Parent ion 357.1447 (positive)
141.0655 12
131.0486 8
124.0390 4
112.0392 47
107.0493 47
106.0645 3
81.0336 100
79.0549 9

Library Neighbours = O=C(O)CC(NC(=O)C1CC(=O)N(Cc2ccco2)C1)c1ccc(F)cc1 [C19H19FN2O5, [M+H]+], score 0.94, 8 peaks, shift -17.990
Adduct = [M+H]+
Candidate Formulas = C19H20N2O5 (+0.6 ppm), C14H29ClN2O2S2 (+4.3 ppm), C10H22F5N4O2P (-7.4 ppm), C11H21FN4O8 (+8.7 ppm), C15H24N4O2S2 (+9.4 ppm); 83 CHNOPSFCl formulas within 10 ppm
Formula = C19H20N2O5
Groups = carboxylic acid, amide, lactam, benzene ring, furan
Smiles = C(CC(=O)O)(NC(=O)C1CC(=O)N(Cc2ccco2)C1)c1ccccc1
Instrument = Bruker timsTOF Pro 2
Collision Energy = 40 eV
Ccs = 184.4
